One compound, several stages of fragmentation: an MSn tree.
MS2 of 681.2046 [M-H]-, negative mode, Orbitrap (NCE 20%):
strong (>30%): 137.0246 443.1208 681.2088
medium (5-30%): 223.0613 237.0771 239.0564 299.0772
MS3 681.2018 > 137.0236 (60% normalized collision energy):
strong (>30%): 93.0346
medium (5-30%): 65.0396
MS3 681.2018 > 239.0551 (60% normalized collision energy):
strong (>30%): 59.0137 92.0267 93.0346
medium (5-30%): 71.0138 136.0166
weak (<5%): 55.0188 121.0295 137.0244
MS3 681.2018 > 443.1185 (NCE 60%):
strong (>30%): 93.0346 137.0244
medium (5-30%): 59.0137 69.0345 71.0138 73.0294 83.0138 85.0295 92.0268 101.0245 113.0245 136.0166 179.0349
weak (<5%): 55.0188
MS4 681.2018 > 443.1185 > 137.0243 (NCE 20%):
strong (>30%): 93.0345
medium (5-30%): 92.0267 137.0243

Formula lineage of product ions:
C31H37O17- -(C24H32O14)-> C7H5O3-
C31H37O17- -(C20H26O11)-> C11H11O6-
C31H37O17- -(C12H14O5)-> C19H23O12- -(C12H18O9)-> C7H5O3-
1. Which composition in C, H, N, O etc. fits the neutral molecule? C31H38O17
2. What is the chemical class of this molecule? Cinnamic acids and derivatives / Hydroxycinnamic acids and derivatives
3. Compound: Tenuifoliside A
4. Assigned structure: COc1cc(C=CC(=O)OC2C(O)C(CO)OC2(CO)OC2OC(COC(=O)c3ccc(O)cc3)C(O)C(O)C2O)cc(OC)c1OC
